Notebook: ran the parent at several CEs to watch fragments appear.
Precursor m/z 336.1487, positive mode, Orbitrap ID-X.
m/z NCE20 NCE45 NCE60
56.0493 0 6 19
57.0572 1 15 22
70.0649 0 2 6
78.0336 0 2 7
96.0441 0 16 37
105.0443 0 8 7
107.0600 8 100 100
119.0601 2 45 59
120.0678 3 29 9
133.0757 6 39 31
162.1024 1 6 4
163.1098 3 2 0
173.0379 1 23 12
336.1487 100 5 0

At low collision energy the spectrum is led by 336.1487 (C15H22N5O2S+); at high energy, 107.0600 (C6H7N2+) takes over.
Which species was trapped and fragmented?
[M+H]+
Major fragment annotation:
173.0379 C6H9N2O2S+; 133.0757 C8H9N2+; 120.0678 C7H8N2+; 119.0601 C7H7N2+; 107.0600 C6H7N2+; 57.0572 C3H7N+; 56.0493 C3H6N+
Q: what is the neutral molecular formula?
C15H21N5O2S
Top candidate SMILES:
Cc1nn(C)c(C)c1S(=O)(=O)N(C)C1CN(c2ccccn2)C1
